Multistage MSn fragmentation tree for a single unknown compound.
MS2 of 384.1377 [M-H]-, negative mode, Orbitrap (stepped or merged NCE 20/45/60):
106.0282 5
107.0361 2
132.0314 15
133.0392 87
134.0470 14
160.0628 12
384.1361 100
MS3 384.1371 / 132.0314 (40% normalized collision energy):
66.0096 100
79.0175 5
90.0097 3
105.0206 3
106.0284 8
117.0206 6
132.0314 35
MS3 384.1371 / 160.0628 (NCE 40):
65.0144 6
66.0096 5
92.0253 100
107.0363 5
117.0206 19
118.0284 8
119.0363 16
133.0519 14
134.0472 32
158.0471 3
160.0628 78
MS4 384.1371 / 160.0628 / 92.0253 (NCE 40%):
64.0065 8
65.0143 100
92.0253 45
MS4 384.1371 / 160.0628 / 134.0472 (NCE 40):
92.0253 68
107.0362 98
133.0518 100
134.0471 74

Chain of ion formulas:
C21H15FN7-, minus C16H13FN2 gives C5H2N5-
C21H15FN7-, minus C14H9FN2 gives C7H6N5-, minus C2H2 gives C5H4N5-
Formula	C21H16FN7
Smiles	CC(Nc1ncnc2nc[nH]c12)c1cc2ccc(F)cc2nc1-c1ccccn1
